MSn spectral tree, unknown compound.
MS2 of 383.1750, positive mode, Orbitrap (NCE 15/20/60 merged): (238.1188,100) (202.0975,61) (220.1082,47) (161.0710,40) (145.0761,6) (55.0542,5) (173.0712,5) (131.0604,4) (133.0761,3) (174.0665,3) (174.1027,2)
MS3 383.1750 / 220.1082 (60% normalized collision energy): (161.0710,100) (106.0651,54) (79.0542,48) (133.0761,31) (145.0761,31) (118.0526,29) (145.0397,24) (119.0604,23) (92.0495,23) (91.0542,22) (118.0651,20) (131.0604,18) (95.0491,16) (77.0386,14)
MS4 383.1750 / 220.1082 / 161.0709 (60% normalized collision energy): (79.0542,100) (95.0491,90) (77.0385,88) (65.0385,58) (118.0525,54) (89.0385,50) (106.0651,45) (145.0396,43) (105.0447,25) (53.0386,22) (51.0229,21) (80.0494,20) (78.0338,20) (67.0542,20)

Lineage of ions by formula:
C17H27N4O4S+, minus C6H13NO2S gives C11H14N3O2+, minus C2H5NO gives C9H9N2O+
adduct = [M+H]+
formula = C17H26N4O4S
smiles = C1CCCC(S(=O)(=O)NC(=O)c2cnn3c2CC(CNC(C)=O)CC3)C1
